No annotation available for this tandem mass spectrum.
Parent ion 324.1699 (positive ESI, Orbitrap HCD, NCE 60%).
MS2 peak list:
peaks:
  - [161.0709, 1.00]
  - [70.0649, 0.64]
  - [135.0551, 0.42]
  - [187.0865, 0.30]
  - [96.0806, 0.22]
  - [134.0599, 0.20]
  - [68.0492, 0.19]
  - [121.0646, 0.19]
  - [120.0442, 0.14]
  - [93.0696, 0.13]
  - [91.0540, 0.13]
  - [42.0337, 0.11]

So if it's [M+H]+, the molecule itself is 324.1699 - 1.0073 = 323.1626 Da.
We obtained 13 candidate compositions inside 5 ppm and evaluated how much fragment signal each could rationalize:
C9H19F2N9O2 -1.1 ppm, 52%
C19H21N3O2 -2.3 ppm, 100%
C12H18FN9O +2.4 ppm, 100%
C10H23FN7O2P -2.7 ppm, 79%
Equal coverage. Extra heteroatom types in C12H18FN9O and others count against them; C19H21N3O2 stands (-2.3 ppm, RDBE 11).
Can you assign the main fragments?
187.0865 C11H11N2O+, loss of C8H11NO
161.0709 C9H9N2O+, loss of C10H13NO
135.0551 C7H7N2O+, loss of C12H15NO
96.0806 C6H10N+, loss of C13H12N2O2
70.0649 C4H8N+, loss of C15H14N2O2
Proposed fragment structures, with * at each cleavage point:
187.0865 *CCN(CC*)c1nc2ccccc2o1
135.0551 *N(*)c1nc2ccccc2o1
It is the C19H21N3O2 compound drawn as c1ccc(OCCN2CCN(c3nc4ccccc4o3)CC2)cc1.
